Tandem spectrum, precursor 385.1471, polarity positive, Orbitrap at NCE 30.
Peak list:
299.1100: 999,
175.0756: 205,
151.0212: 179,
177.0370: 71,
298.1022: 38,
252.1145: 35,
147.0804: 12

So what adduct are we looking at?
[M+H]+
Which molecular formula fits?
C22H24O4S
Precursor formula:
C22H25O4S+
Any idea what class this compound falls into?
Linear 1,3-diarylpropanoids / Chalcones and dihydrochalcones
What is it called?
Elafibranor
Q: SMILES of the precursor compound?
O=C(O)C(C)(C)Oc1c(C)cc(C=CC(=O)c2ccc(SC)cc2)cc1C
